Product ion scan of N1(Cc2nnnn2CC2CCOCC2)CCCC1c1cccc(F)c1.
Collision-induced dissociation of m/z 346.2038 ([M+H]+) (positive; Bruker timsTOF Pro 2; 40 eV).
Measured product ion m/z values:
68.050:36[C4H6N+] 69.058:22[C4H7N+] 109.045:157[C7H6F+] 129.070:27 147.061:21[C10H8F+] 149.077:735[C10H10F+] 161.077:110[C11H10F+] 178.103:999[C11H13FN+]
